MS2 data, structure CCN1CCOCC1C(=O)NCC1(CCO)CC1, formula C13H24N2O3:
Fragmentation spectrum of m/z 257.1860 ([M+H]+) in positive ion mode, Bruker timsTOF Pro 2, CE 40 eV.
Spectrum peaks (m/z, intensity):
[84.081,0.19] "C5H10N+"
[86.097,0.06] "C5H12N+"
[114.092,1.00] "C6H12NO+"
